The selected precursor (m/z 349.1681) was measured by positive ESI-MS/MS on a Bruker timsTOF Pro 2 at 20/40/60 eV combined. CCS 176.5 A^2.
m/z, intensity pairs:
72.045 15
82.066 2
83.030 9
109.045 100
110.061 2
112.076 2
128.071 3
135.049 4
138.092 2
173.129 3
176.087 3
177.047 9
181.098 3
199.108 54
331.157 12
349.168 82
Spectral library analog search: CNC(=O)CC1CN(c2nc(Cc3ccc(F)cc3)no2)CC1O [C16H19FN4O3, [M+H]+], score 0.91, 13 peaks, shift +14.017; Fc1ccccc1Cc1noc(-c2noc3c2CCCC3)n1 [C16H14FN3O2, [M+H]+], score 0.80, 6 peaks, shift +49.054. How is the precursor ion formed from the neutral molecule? [M+H]+. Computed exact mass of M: 348.1598. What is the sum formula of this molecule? C17H21FN4O3. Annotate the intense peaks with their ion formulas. 331.157 C17H20FN4O2+; 177.047 C9H6FN2O+; 173.129 C8H17N2O2+; 109.045 C7H6F+; 72.045 C3H6NO+. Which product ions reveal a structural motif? 109.045 = fluorobenzyl. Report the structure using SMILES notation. CN(C)C(=O)CC1CN(c2nc(Cc3ccc(F)cc3)no2)CC1O.
